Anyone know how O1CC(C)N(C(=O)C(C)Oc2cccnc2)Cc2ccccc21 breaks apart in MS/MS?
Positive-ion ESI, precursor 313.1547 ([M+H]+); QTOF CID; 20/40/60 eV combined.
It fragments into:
77.0396,3 [C6H5+]; 91.0548,6 [C7H7+]; 96.0449,100 [C5H6NO+]; 105.0705,11 [C8H9+]; 107.0498,8 [C7H7O+]; 112.0763,10 [C6H10NO+]; 127.0548,3 [C10H7+]; 133.0656,9 [C9H9O+]; 145.0660,7 [C10H9O+]; 146.0622,5 [C9H8NO+]; 147.0702,5 [C9H9NO+]; 160.0764,8 [C10H10NO+]; 162.0920,43 [C10H12NO+]; 164.1080,3 [C10H14NO+]; 190.1236,14 [C12H16NO+]; 218.1185,4 [C13H16NO2+]; 313.1557,98 [C18H21N2O3+]
Collision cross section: 166.3
